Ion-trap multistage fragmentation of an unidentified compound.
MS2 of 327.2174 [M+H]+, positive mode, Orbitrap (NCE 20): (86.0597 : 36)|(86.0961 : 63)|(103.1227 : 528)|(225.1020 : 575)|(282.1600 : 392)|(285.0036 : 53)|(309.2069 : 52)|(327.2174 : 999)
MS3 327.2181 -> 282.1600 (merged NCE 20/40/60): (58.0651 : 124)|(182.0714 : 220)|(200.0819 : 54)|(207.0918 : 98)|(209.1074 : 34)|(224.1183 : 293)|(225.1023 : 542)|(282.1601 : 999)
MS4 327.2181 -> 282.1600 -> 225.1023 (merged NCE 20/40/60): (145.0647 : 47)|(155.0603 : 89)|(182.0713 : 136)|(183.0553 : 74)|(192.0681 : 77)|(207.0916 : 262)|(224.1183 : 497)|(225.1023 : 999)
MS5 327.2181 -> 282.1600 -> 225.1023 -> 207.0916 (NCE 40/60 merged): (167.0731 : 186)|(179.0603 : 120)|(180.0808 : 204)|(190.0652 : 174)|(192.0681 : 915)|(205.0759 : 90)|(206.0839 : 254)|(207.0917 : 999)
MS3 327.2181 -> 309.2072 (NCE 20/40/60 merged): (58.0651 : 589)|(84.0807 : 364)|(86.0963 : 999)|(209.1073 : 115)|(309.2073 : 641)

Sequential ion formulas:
C19H27N4O+ -(C2H7N)-> C17H20N3O+ -(C3H7N)-> C14H13N2O+ -(H2O)-> C14H11N2+
C19H27N4O+ -(H2O)-> C19H25N4+
Q: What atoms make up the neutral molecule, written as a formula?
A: C19H26N4O
Q: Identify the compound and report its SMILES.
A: CN(C)CCCNC(=O)c1ccccc1-c1n[nH]c2c1CCCC2
